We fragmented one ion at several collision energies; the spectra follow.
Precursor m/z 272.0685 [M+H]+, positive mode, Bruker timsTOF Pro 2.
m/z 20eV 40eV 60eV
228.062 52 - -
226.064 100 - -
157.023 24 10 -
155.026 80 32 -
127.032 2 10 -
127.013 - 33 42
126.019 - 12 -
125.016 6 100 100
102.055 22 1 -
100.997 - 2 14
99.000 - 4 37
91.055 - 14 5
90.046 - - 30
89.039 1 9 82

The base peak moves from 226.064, C11H13ClNO2+, at the lowest energy to 125.016, C7H6Cl+, at the highest.
formula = C12H14ClNO4
smiles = Cc1c(Cl)cccc1OCC(=O)NC(C)C(=O)O
name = (2R)-2-[2-(3-chloro-2-methylphenoxy)acetamido]propanoic acid
